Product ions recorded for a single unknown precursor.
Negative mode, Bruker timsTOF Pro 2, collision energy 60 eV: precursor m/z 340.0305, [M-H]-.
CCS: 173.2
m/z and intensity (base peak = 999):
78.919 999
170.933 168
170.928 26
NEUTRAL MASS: 341.0375
PRECURSOR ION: C13H15BrN3O3-
FRAGMENTS: 170.933 C5H2BrNO-; 78.919 Br-
DIAGNOSTIC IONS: 78.919 = bromide
FORMULA: C13H16BrN3O3
RDBE: 7
GROUPS: amide; lactam; pyridine; piperazine; aryl bromide
SMILES: O=C(c1c[nH]c(=O)c(Br)c1)N1CCN(C)C(=O)C1(C)C
